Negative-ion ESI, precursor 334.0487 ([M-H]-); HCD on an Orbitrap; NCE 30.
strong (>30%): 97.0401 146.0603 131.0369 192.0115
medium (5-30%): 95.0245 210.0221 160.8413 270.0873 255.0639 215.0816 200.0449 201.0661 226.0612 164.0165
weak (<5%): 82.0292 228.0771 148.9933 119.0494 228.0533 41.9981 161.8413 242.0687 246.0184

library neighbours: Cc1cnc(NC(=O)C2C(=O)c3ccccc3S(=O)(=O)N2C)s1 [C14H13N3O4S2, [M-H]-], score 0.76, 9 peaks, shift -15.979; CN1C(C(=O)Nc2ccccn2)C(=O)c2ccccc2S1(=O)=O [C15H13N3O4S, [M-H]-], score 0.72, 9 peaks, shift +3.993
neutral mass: 335.0576
candidate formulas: C10H6F5N7O (+1.7 ppm), C13H15ClFNO6 (-3.6 ppm), C10H23ClNO3PS2 (+4.3 ppm), C9H11ClFN7O4 (+4.4 ppm), C14H13N3O5S (-4.8 ppm); 47 CHNOPSFCl formulas within 5 ppm
formula: C14H13N3O5S
class: Organoheterocyclic compounds / Benzothiazines
smiles: Cc1cc(NC(=O)C2=C(O)c3ccccc3S(=O)(=O)N2C)no1
name: isoxicam
